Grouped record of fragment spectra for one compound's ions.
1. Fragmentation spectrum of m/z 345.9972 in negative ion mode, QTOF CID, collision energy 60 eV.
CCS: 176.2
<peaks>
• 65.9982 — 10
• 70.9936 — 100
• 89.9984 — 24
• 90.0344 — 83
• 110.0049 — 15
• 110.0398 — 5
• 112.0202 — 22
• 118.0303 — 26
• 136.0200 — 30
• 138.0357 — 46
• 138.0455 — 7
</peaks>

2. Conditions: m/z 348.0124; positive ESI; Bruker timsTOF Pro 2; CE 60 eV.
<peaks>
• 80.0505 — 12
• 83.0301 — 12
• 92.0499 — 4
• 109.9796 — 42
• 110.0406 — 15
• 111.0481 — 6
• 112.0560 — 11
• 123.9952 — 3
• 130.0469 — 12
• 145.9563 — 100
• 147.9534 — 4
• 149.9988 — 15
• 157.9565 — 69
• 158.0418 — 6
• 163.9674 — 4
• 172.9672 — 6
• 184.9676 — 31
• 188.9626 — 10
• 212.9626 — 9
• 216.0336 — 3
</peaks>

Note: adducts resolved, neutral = 347.0045 from 345.9972 as [M-H]-, 347.0051 from 348.0124 as [M+H]+.
Q: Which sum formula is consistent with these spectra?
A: C13H9Cl2F2N3O2
Q: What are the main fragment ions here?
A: from the [M-H]- precursor, 138.0357 C7H5FNO-; 136.0200 C7H3FNO-; 118.0303 C7H4NO-; 112.0202 C5H3FNO-; 90.0344 C6H4N-
Q: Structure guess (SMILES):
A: O=C(Nc1ncc(Cl)cc1Cl)c1oc(C2CC2)nc1C(F)F
Q: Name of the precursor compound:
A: 2-cyclopropyl-N-(3,5-dichloropyridin-2-yl)-4-(difluoromethyl)-1,3-oxazole-5-carboxamide
